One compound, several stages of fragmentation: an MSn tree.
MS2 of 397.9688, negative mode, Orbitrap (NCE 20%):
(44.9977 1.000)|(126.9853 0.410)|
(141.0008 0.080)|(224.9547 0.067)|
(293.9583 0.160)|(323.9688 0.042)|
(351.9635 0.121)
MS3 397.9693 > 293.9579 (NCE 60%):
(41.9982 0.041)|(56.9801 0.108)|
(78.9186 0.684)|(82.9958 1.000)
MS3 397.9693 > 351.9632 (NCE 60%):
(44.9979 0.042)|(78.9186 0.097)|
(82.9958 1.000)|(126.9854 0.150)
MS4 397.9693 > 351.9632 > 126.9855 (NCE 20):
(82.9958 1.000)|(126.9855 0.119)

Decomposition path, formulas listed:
C15H13BrNO5S- -(CH2O2)-> C14H11BrNO3S- -(C9H8BrNO)-> C5H3O2S-
Adduct	[M+HCOO]-
Formula	C14H12BrNO3S
Smiles	O=C(OCC(=O)NCc1ccc(Br)cc1)c1ccsc1
